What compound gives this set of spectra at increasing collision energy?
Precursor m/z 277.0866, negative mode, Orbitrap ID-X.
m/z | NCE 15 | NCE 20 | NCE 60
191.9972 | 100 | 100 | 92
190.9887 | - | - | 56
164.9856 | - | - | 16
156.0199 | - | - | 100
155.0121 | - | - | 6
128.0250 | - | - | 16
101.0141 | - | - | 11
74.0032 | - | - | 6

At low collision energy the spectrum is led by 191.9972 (C8H3ClN3O-); at high energy, 156.0199 (C8H2N3O-) takes over.
Adduct	[M-H]-
Formula	C13H15ClN4O
Smiles	c12cn[nH]c1c(NC(=O)N(C)CC1CC1)ccc2Cl
